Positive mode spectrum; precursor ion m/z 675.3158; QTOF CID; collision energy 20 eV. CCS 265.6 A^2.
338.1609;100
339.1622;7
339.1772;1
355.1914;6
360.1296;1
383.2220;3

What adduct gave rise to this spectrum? [2M+H]+. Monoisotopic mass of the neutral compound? 337.1539. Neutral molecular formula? C18H19N5O2. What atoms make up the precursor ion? C36H39N10O4+.
